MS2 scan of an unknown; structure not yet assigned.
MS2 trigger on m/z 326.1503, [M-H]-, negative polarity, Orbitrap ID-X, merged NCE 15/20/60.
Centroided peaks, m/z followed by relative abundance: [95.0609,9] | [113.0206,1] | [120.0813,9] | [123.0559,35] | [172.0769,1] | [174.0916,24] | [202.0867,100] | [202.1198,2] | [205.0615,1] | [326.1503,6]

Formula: C18H21N3O3
Structure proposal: Cc1ccc(NC(=O)CCC(=O)NN=C(C)c2ccco2)cc1C
